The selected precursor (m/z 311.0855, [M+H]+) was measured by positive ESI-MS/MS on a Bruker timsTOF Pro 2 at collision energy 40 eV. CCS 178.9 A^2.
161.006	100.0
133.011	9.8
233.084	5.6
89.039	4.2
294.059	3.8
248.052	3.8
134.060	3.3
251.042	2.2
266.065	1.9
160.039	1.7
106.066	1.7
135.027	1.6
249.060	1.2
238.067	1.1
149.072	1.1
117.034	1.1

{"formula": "C17H14N2O2S", "neutral_losses": "H3N (ammonia) to 294.059", "smiles": "c12ccccc1scc2C(=O)Nc1cc(C(N)=O)ccc1C", "name": "N-(5-carbamoyl-2-methylphenyl)-1-benzothiophene-3-carboxamide"}
